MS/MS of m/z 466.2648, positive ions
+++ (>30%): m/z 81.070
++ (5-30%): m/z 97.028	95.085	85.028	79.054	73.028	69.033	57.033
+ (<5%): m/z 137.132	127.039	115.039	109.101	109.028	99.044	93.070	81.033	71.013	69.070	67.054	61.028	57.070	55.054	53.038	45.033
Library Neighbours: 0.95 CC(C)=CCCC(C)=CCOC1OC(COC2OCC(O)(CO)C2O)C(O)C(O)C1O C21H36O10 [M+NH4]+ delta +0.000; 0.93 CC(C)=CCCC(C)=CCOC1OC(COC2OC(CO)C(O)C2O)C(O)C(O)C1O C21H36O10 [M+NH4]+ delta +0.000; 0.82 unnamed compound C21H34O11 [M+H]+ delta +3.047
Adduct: [M+NH4]+
Neutral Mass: 448.2308
Candidate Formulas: C21H36O10 (+0.3 ppm), C17H33ClN8O4 (-0.8 ppm), C16H37ClN4O8 (+2.2 ppm), C18H33F5N4OS (+3.2 ppm); 68 CHNOPSFCl formulas within 5 ppm
Formula: C21H36O10
Precursor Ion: C21H40NO10+
Fragments: 95.085 C7H11+; 85.028 C4H5O2+; 81.070 C6H9+
Diagnostic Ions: 69.070 = prenyl cation; 57.070 = butyl cation
Class: Lipids and lipid-like molecules > Fatty Acyls > Fatty acyl glycosides
Smiles: CC(C)=CCCC(C)(C=C)OC1OC(COC2OCC(O)C(O)C2O)C(O)C(O)C1O
Name: (R)-Linalyl beta-vicianoside
Reported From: Vincetoxicum mongolicum
Instrument: Orbitrap ID-X
Collision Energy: NCE 60%
